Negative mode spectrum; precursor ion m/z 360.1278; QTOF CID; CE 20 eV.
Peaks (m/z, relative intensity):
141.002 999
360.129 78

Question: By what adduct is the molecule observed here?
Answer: [M-H]-
Question: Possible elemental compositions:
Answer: C19H23NO4S (+0.8 ppm), C16H24FNO5S (-2.3 ppm), C11H27N3O6S2 (+2.6 ppm), C10H28N5O3PS2 (-5.7 ppm); 79 CHNOPSFCl formulas within 10 ppm
Question: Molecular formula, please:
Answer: C19H23NO4S
Question: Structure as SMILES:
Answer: O=C(NC1CCCCCC1)c1ccc(CS(=O)(=O)c2ccccc2)o1
